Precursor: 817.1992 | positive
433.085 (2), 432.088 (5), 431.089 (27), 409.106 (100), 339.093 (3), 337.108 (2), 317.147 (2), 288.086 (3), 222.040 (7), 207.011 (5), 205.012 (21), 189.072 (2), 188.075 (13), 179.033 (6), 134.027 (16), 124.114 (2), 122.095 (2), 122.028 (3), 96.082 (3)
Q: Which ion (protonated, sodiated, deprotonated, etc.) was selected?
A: [2M+H]+
Q: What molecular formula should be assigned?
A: C19H21FN2O3S2
Q: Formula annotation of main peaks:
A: 288.086 C16H15FNOS+, 205.012 C11H6FOS+, 188.075 C8H14NO2S+, 134.027 C4H8NO2S+
Q: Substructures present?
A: amide; sulfonamide; benzene ring; thiophene; aryl fluoride
Q: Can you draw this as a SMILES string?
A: O=C(NC(CN1CCCS1(=O)=O)C1CC1)c1ccc(-c2ccccc2F)s1
Q: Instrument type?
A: Bruker timsTOF Pro 2
Q: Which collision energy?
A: stepped 20/40/60 eV
Q: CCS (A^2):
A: 268.7
